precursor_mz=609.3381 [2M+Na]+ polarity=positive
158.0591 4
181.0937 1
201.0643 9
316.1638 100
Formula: C15H23N3O3
Fragments: 316.1638 C15H23N3NaO3+; 201.0643 C9H10N2NaO2+
Smiles: COCCN(C(=O)NCc1c(C)cc(C)[nH]c1=O)C1CC1
Instrument: Bruker timsTOF Pro 2
Collision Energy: 40 eV
Ccs: 245.9
